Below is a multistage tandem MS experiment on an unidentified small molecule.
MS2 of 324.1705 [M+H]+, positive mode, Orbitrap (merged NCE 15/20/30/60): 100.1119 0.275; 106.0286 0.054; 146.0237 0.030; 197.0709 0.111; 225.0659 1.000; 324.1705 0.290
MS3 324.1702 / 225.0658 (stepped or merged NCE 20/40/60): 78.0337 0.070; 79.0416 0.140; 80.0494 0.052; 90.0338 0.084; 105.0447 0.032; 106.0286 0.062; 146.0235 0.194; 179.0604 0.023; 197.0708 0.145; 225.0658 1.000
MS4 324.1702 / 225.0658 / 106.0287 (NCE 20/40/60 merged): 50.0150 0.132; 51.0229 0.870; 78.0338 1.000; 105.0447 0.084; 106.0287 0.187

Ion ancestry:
C19H22N3O2+, minus C6H13N gives C13H9N2O2+, minus C7H5NO gives C6H4NO+
Formula	C19H21N3O2
Smiles	C1CCCCCN1C(=O)c1ccccc1NC(=O)c1ccncc1
